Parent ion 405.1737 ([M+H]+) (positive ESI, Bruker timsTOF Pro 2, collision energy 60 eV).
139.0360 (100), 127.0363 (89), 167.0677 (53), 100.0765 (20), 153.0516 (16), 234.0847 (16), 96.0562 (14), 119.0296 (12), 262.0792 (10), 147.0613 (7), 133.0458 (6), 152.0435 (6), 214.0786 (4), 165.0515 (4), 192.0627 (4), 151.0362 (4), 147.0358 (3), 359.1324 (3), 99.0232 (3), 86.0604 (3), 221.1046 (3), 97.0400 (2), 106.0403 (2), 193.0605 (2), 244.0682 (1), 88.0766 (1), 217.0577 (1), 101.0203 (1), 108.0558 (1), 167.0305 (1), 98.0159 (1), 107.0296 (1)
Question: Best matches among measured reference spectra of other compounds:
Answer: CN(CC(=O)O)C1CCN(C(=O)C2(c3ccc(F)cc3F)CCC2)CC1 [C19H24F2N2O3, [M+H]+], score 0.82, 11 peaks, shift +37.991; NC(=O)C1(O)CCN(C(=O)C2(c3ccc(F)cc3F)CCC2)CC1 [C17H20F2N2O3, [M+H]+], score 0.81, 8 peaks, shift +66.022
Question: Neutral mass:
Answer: 404.1660
Question: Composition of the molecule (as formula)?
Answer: C20H22F2N4O3
Question: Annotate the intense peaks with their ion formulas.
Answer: 167.0677 C10H9F2+, 139.0360 C8H5F2+, 127.0363 C7H5F2+
Question: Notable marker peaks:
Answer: 100.0765 = methylene-morpholinium
Question: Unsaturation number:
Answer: 11
Question: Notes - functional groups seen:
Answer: amide, benzene ring, morpholine, pyrazole, aryl fluoride
Question: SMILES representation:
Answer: O=C(Cn1ccc(NC(=O)C2(c3ccc(F)cc3F)CCC2)n1)N1CCOCC1
Question: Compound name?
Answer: 1-(2,4-difluorophenyl)-N-{1-[2-(morpholin-4-yl)-2-oxoethyl]-1H-pyrazol-3-yl}cyclobutane-1-carboxamide
